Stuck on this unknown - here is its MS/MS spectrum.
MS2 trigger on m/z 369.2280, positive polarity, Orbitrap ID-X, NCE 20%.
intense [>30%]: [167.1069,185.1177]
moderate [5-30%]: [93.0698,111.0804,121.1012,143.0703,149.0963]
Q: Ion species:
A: [M+H-H2O]+
Q: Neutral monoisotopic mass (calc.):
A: 386.2305
Q: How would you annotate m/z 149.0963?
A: C10H13O+
Q: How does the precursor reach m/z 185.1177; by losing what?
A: C10H16O3
Q: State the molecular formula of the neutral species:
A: C20H34O7
Q: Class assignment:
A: Carboxylic acids and derivatives / Dicarboxylic acids and derivatives
Q: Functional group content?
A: carboxylic acid, ester, alcohol
Q: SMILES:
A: CC(O)CC1CCC(C(C)C(=O)OC(C)CC2CCC(C(C)C(=O)O)O2)O1
